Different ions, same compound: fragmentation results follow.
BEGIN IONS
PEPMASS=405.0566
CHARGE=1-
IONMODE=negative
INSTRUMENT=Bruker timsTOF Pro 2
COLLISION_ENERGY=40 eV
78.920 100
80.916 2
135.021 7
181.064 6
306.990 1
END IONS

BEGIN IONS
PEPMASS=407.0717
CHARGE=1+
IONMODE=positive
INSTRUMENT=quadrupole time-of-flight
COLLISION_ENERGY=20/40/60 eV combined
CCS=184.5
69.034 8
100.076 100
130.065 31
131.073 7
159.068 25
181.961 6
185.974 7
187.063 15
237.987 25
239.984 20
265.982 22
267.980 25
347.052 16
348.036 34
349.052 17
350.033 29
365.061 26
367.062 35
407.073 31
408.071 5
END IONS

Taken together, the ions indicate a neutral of 406.0639 from 405.0566 as [M-H]-, 406.0644 from 407.0717 as [M+H]+.
Anyone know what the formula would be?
C17H19BrN4O3
Key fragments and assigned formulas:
from the [M-H]- precursor, 135.021 C6H3N2O2-; 78.920 Br-
Structural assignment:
CC(=O)NC(C)(C)c1noc(C2CCN(c3ccccc3Br)C2=O)n1
